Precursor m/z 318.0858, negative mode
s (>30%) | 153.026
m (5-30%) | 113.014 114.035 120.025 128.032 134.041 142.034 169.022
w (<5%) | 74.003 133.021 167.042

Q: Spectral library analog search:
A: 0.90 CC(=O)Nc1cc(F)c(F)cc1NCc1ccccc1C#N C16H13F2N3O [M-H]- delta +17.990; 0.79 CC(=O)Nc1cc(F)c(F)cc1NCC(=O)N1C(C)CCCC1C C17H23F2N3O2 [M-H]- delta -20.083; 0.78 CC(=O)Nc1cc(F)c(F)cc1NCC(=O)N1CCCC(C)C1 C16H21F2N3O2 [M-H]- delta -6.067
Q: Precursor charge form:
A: [M-H]-
Q: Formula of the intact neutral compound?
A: C16H12F3N3O
Q: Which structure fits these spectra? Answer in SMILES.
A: CC(=O)Nc1cc(F)c(F)cc1NCc1cc(F)ccc1C#N
Q: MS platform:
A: Bruker timsTOF Pro 2
Q: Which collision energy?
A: 60 eV
Q: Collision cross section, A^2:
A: 177.7
